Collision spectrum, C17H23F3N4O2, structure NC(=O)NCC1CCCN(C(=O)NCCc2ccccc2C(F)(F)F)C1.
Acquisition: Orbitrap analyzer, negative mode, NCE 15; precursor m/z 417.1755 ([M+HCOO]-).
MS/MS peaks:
44.9977 100
199.1191 9 C8H15N4O2-
202.1189 5
371.1649 26
417.1751 32
